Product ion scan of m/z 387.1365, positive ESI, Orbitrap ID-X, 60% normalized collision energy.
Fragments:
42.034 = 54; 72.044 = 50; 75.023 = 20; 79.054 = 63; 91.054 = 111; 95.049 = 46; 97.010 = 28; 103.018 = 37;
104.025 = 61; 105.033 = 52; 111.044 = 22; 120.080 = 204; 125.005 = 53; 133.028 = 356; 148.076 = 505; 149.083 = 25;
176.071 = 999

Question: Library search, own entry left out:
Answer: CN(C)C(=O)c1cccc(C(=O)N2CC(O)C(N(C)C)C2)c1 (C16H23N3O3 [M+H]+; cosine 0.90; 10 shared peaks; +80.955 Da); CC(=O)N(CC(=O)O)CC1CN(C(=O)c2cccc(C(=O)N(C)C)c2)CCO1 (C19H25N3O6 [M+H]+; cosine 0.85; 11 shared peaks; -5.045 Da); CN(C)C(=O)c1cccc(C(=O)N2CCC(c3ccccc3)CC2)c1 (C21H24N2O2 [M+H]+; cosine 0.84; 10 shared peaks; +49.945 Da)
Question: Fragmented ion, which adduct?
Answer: [M+H]+
Question: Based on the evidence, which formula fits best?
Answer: C20H22N2O4S
Question: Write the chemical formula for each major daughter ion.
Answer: 176.071 C10H10NO2+, 148.076 C9H10NO+, 133.028 C8H5O2+, 120.080 C8H10N+, 91.054 C7H7+
Question: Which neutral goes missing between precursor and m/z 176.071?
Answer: C10H13NO2S
Question: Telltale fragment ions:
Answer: 105.033 = benzoyl
Question: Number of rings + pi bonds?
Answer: 11
Question: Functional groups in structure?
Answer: amide, sulfone, benzene ring
Question: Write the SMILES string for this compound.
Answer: c1(C(=O)N(C)C)cccc(C(=O)NC2CC(S(=O)(=O)c3ccccc3)C2)c1
